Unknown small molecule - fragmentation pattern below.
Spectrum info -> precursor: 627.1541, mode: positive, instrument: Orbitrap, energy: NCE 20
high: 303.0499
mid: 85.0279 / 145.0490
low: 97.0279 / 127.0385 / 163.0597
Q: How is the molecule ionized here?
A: [M+H]+
Q: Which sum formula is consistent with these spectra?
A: C27H30O17
Q: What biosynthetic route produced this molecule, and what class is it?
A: Shikimates and Phenylpropanoids > Flavonoids > Flavonols
Q: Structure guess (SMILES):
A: O=c1c(OC2OC(COC3OC(CO)C(O)C(O)C3O)C(O)C(O)C2O)c(-c2ccc(O)c(O)c2)oc2cc(O)cc(O)c12
Q: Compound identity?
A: Quercetin 3-gentiobioside
Q: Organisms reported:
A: Vicia faba, Vachellia tortilis, Arnica viscosa, Arnica venosa and others
